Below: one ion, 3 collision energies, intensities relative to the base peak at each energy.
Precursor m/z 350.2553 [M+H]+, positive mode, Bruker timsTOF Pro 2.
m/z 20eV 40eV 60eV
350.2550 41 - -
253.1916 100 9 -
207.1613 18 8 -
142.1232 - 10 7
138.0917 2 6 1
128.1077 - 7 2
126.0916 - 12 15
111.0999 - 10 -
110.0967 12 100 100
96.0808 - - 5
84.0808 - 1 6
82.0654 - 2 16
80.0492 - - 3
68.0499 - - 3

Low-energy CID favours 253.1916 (C14H25N2O2+), whereas high-energy CID favours 110.0967 (C7H12N+).
formula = C18H31N5O2
smiles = Cc1nc(C)n(CC2CCCN2C(C)C(=O)N2CC(C)OC(C)C2)n1
